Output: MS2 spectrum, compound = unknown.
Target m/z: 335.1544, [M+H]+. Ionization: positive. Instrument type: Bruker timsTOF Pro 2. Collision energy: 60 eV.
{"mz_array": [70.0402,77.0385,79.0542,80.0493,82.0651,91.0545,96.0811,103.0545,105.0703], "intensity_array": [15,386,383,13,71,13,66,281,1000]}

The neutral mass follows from [M+H]+ as 335.1544 - 1.0073 = 334.1471 Da.
55 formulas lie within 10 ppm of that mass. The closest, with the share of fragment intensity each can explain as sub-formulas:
C9H22N10S2 +0.3 ppm, 100%
C14H16F2N8 +1.6 ppm, 100%
C11H17F3N8O -1.9 ppm, 100%
C16H22N4O2S +2.3 ppm, 100%
C21H19FN2O -3.0 ppm, 100%
While C16H22N4O2S and C9H22N10S2 explain an equal share of the peaks, the assignment goes to C16H22N4O2S (+2.3 ppm, RDBE 8).
Observed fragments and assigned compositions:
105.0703 C8H9+, loss of C8H14N4O2S
103.0545 C8H7+, loss of C8H16N4O2S
96.0811 C6H10N+, loss of C10H13N3O2S
82.0651 C5H8N+, loss of C11H15N3O2S
79.0542 C6H7+, loss of C10H16N4O2S
77.0385 C6H5+, loss of C10H18N4O2S; phenyl
Identified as Cc1ccc(S(=O)(=O)N2CCCC(Cn3cncn3)C2)c(C)c1 (molecular formula C16H22N4O2S).
